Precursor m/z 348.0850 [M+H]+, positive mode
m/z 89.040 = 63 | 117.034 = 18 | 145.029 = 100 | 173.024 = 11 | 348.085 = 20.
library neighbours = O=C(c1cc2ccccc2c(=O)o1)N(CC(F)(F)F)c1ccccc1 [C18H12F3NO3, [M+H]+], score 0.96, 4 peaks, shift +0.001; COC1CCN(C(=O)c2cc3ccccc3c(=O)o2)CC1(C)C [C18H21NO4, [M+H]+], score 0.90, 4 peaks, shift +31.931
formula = C18H12F3NO3
precursor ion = C18H13F3NO3+
fragments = 173.024 C10H5O3+
groups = amide, benzene ring, aryl fluoride
smiles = O=C(c1cc2ccccc2c(=O)o1)N(CC(F)F)c1ccc(F)cc1
instrument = Bruker timsTOF Pro 2
collision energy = 20/40/60 eV combined
ccs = 172.4
